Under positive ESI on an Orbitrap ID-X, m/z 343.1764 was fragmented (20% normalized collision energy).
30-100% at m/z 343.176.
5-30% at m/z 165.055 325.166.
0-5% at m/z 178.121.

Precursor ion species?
[M+H]+
Which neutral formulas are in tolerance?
C18H22N4O3 (-0.2 ppm), C14H27FO8 (+0.4 ppm), C17H30Cl2F2 (-0.4 ppm); 25 CHNOPSFCl formulas within 5 ppm
Give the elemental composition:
C18H22N4O3
Characteristic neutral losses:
H2O (water) to 325.166
What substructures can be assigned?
amide, methoxy, benzene ring, pyrrolidine, pyrimidine
Proposed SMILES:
COc1cc(OC)cc(C(=O)NCc2ccnc(N3CCCC3)n2)c1
